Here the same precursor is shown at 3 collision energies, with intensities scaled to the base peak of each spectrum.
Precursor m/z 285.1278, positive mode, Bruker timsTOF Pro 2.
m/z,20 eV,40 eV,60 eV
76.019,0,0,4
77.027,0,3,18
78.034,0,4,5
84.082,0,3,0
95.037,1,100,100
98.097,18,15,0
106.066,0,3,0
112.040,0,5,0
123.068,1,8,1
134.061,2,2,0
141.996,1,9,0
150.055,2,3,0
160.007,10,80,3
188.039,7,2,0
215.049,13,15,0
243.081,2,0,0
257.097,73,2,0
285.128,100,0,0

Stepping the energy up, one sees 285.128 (C13H21N2O3S+) lose its lead to 95.037 (C5H5NO+).
- By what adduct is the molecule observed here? [M+H]+
- From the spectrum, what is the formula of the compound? C13H20N2O3S
- Annotation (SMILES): CCOc1ccc(S(=O)(=O)N(C(C)C)C2CC2)cn1
